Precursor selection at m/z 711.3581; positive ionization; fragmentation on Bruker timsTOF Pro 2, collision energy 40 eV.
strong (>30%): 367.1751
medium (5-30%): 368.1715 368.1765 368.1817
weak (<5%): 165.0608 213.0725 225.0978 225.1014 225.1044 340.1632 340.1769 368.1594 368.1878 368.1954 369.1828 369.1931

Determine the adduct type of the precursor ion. [2M+Na]+
Determine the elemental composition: C18H24N4O3
Which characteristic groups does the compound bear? amide; urea; benzene ring
Write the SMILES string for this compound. Cc1ccc(-c2nc(CCNC(=O)NCC(C)(C)C(N)=O)co2)cc1
